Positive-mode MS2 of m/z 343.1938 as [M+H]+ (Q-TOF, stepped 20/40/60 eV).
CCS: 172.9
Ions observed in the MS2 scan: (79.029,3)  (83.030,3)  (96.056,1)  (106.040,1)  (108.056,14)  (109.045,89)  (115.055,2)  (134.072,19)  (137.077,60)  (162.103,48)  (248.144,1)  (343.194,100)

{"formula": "C19H23FN4O", "smiles": "CC(C)(C(=O)NC1CCCN(c2ncccn2)C1)c1ccccc1F"}
